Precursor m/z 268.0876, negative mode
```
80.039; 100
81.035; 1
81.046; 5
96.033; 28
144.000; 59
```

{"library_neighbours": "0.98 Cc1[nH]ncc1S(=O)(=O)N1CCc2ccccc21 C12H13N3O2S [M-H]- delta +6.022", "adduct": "[M-H]-", "neutral_mass": "269.0946", "formula": "C10H15N5O2S", "fragments": "81.046 C4H5N2-; 80.039 C4H4N2-", "groups": "sulfonamide, pyrazole", "smiles": "Cc1[nH]ncc1S(=O)(=O)N(C)Cc1cnn(C)c1", "instrument": "Bruker timsTOF Pro 2", "collision_energy": "40 eV", "ccs": "154.1"}
